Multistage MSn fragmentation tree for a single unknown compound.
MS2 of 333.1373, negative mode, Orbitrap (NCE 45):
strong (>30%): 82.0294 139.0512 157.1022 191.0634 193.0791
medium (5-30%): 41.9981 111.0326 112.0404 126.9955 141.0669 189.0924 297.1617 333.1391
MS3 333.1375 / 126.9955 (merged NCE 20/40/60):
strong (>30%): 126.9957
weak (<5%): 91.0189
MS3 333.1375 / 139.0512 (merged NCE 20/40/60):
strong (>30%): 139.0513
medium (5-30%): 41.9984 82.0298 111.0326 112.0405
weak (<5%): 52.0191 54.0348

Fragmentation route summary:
C18H22ClN2O2-, minus C12H15Cl gives C6H7N2O2-
1. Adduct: [M-H]-
2. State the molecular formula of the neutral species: C18H23ClN2O2
3. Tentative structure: O=C1CCC(C(=O)NCC2(c3ccc(Cl)cc3)CCCCC2)N1
